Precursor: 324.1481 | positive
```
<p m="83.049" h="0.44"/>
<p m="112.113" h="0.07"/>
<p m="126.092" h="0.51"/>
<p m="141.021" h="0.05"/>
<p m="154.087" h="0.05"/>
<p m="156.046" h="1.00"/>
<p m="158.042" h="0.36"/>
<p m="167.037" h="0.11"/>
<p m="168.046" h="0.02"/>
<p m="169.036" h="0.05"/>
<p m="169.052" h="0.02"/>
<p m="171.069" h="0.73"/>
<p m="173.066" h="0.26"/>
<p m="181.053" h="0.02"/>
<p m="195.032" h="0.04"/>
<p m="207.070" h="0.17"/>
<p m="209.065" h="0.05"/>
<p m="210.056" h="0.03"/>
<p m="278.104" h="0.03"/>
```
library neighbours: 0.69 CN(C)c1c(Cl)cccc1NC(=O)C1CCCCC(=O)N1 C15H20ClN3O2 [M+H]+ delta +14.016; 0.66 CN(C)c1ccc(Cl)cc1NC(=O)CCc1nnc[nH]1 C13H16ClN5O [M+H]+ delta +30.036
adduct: [M+H]+
candidate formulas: C16H22ClN3O2 (+2.4 ppm), C15H27Cl2NO2 (-3.3 ppm), C14H18FN5O3 (+4.5 ppm), C11H22ClF4N3O (+6.4 ppm), C12H26N3O3PS (-7.5 ppm); 35 CHNOPSFCl formulas within 10 ppm
formula: C16H22ClN3O2
fragments: 207.070 C11H12ClN2+, 171.069 C8H12ClN2+, 167.037 C8H8ClN2+, 126.092 C7H12NO+, 83.049 C5H7O+
smiles: CC(NC(=O)C1CCC1)C(=O)Nc1cc(Cl)ccc1N(C)C
instrument: Bruker timsTOF Pro 2
collision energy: 40 eV
ccs: 176.5
